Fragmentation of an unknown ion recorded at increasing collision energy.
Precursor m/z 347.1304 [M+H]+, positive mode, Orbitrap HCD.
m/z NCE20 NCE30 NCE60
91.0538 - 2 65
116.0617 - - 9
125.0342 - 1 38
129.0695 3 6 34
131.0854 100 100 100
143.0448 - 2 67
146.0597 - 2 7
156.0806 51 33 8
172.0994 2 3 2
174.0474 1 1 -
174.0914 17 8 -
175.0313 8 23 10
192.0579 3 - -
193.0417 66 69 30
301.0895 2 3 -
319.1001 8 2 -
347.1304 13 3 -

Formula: C17H16F2N4O2
Smiles: Cn1nc(-c2nc(C3CCCc4ccccc43)no2)cc1OC(F)F
